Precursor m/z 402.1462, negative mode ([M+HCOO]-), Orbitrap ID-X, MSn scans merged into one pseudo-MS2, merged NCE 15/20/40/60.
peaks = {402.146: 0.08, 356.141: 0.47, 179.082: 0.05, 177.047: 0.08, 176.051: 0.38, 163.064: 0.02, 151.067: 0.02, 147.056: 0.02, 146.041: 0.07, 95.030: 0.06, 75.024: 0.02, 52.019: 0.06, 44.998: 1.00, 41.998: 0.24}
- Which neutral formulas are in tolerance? C22H19N3O2 (+0.8 ppm), C19H20FN3O3 (-2.4 ppm), C17H19F4N3O (+4.4 ppm), C9H24ClN9O2S (+5.0 ppm); 36 CHNOPSFCl formulas within 5 ppm
- Elemental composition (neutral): C19H20FN3O3
- Functional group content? lactam; methoxy; urea; benzene ring; aryl fluoride
- Translate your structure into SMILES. COc1ccccc1CNC(=O)NC1CC(=O)N(c2cccc(F)c2)C1
